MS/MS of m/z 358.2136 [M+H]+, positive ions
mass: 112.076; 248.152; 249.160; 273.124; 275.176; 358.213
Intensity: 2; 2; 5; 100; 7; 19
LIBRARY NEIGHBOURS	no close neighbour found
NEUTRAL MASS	357.2052
FORMULA	C20H27N3O3
NEUTRAL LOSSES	C5H11N (piperidine) to 273.124
GROUPS	amide; aniline nitrogen; benzene ring; piperidine
NAME	2-ethoxy-N-[1-(5-methyl-1,2-oxazol-3-yl)ethyl]-5-(piperidine-1-carbonyl)aniline
SMILES	CCOc1ccc(C(=O)N2CCCCC2)cc1NC(C)c1cc(C)on1
INSTRUMENT	Bruker timsTOF Pro 2
COLLISION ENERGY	20 eV
CCS	188.6
